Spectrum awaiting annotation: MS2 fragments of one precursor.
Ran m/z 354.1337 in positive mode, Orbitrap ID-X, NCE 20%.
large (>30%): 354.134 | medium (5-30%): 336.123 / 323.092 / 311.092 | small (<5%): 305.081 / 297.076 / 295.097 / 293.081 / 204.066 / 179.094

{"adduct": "[M+H]+", "neutral_mass": "353.1263", "precursor_ion": "C20H20NO5+", "fragments": "336.123 C20H18NO4+; 323.092 C19H15O5+; 311.092 C18H15O5+; 295.097 C18H15O4+; 179.094 C10H13NO2+", "formula": "C20H19NO5", "np_class": "Alkaloids / Tyrosine alkaloids / Aporphine alkaloids", "groups": "ketone, phenol, methoxy, tertiary amine, benzene ring", "smiles": "COc1cc2c(cc1O)C1(Cc3ccc4c(c3C1=O)OCO4)N(C)CC2", "name": "Parfumine", "main_genus": "Fumaria"}
